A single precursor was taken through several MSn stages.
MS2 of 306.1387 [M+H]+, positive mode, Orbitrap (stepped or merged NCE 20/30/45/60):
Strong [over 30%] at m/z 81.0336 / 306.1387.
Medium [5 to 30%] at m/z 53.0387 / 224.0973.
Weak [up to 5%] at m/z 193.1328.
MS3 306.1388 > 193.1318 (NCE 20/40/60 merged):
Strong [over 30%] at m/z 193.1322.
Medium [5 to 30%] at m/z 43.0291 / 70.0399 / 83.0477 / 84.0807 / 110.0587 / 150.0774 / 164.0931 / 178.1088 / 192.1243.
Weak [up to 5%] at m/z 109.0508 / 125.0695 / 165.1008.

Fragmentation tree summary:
C14H20N5OS+ -(C5H5OS)-> C9H15N5+
Formula: C14H19N5OS
Class: Aminotriazines
Smiles: Nc1nc(CSCc2ccco2)nc(N2CCCCC2)n1
Name: [1,3,5]Triazine, 2-amino-4-(furan-2-ylmethylsulfanylmethyl)-6-(piperidin-1-yl)-
